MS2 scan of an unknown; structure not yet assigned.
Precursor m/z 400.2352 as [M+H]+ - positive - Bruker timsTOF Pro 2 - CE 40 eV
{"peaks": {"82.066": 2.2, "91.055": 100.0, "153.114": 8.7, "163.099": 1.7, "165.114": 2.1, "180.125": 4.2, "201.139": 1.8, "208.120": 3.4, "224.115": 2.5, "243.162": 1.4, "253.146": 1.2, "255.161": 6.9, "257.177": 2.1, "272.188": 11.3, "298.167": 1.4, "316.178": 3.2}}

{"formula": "C21H29N5O3", "groups": "amide; carbamate; benzene ring; piperidine", "smiles": "CC(C)CC(=O)N1CCC(c2n[nH]c(CNC(=O)OCc3ccccc3)n2)CC1"}
